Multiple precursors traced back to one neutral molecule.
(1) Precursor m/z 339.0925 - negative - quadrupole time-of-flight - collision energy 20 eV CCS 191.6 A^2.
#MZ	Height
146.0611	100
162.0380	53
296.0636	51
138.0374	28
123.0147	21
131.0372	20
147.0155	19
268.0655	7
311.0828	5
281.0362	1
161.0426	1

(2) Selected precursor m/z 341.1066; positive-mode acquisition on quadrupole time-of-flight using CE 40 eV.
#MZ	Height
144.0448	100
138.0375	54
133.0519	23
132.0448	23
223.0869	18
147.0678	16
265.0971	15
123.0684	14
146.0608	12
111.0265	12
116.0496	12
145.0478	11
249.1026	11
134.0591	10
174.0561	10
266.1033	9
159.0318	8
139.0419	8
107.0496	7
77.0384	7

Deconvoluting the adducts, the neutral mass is 340.0998 from 339.0925 as [M-H]-, 340.0993 from 341.1066 as [M+H]+.
1. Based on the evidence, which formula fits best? C17H16N4O2S
2. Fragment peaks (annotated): from the [M+H]+ precursor, 138.0375 C7H8NS+, 111.0265 C6H7S+, 107.0496 C7H7O+, 77.0384 C6H5+
3. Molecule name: 1-(3-methoxyphenyl)-N-[4-(methylsulfanyl)phenyl]-1H-1,2,3-triazole-4-carboxamide
4. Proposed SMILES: COc1cccc(-n2cc(C(=O)Nc3ccc(SC)cc3)nn2)c1
